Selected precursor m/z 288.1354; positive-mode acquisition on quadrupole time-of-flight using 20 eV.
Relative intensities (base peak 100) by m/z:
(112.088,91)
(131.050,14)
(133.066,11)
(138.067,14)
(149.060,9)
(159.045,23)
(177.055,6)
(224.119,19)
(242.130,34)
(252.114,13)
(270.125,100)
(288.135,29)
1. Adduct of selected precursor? [M+H]+
2. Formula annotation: C15H17N3O3
3. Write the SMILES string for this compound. N(C(=O)CCc1ccccc1C(=O)O)c1cnn(CC)c1
4. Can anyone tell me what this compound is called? 2-{2-[(1-ethyl-1H-pyrazol-4-yl)carbamoyl]ethyl}benzoic acid
